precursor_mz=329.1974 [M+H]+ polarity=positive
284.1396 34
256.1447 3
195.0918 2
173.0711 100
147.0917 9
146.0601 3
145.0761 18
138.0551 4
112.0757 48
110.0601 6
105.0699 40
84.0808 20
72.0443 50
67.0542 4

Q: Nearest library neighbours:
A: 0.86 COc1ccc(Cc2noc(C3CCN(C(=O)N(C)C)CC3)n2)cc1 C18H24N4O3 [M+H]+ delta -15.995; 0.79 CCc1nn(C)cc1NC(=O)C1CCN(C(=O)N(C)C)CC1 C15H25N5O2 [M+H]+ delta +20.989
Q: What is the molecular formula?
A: C18H24N4O2
Q: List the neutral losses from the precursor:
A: C2H7N (dimethylamine or ethylamine) to 284.1396
Q: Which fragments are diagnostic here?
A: 84.0808 = tetrahydropyridinium (piperidine type)
Q: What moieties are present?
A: urea, benzene ring, piperidine
Q: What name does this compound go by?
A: N,N-dimethyl-4-{3-[(2-methylphenyl)methyl]-1,2,4-oxadiazol-5-yl}piperidine-1-carboxamide
Q: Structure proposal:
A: Cc1ccccc1Cc1noc(C2CCN(C(=O)N(C)C)CC2)n1
Q: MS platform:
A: Orbitrap ID-X
Q: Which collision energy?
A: 30% (normalized)
